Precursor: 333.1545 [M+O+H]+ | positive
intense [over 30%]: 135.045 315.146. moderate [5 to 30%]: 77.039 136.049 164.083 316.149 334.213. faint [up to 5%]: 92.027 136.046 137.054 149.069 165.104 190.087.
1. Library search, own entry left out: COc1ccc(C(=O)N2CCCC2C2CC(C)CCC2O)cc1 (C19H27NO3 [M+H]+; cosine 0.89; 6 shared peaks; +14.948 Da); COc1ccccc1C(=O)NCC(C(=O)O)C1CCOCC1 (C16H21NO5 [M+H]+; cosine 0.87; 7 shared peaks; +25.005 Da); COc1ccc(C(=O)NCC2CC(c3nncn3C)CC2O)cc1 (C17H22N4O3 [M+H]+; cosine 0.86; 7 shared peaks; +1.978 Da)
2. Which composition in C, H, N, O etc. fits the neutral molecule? C16H20N4O3
3. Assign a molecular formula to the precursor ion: C16H21N4O4+
4. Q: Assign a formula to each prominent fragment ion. 315.146 C16H19N4O3+; 164.083 C8H10N3O+; 149.069 C8H9N2O+; 135.045 C8H7O2+; 77.039 C6H5+
5. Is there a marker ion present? 135.045 = methylenedioxybenzyl or methoxybenzoyl; 77.039 = phenyl
6. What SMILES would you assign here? COc1ccccc1C(=O)NCC1CCC(c2nc(C)n[nH]2)O1
7. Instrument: Bruker timsTOF Pro 2
8. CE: stepped 20/40/60 eV
9. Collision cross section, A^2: 177.4
